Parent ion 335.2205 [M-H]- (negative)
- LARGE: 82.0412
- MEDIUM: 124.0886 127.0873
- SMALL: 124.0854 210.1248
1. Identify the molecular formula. C16H28N6O2
2. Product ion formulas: 210.1248 C10H16N3O2-; 127.0873 C6H11N2O-; 124.0886 C6H10N3-; 82.0412 C3H4N3-
3. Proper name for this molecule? 1-[3-({[1-(propan-2-yl)-1H-pyrazol-5-yl]carbamoyl}amino)propyl]piperidine-4-carboxamide
4. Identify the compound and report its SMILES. n1ccc(NC(=O)NCCCN2CCC(C(N)=O)CC2)n1C(C)C
5. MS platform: Bruker timsTOF Pro 2
6. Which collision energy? 40 eV
7. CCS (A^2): 179.8
